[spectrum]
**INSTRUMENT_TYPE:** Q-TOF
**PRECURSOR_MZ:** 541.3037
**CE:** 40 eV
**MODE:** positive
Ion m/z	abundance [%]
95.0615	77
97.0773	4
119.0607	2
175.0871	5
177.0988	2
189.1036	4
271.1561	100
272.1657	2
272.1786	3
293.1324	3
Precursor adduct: [2M+H]+
Which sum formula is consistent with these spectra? C15H18N4O
What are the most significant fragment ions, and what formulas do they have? 271.1561 C15H19N4O+, 189.1036 C11H13N2O+, 175.0871 C10H11N2O+, 97.0773 C5H9N2+, 95.0615 C5H7N2+
Structure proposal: CC1CN(Cc2ccnn2C)c2ccccc2NC1=O
